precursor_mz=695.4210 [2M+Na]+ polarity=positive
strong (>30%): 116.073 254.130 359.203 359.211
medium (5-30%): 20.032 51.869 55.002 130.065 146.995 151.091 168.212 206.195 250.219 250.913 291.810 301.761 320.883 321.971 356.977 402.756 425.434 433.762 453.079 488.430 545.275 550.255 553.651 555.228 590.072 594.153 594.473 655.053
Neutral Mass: 336.2161
Formula: C17H28N4O3
Groups: amide, morpholine
Smiles: CN(C)c1noc(CCC(=O)N2CCOC(C3CCCCC3)C2)n1
Name: 1-(2-cyclohexylmorpholin-4-yl)-3-[3-(dimethylamino)-1,2,4-oxadiazol-5-yl]propan-1-one
Instrument: Bruker timsTOF Pro 2
Collision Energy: 60 eV
Ccs: 248.8
